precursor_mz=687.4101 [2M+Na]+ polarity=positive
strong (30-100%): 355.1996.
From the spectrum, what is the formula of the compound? C19H28N2O3. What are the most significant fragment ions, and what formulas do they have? 355.1996 C19H28N2NaO3+. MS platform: Bruker timsTOF Pro 2. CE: 60 eV. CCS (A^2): 284.1.
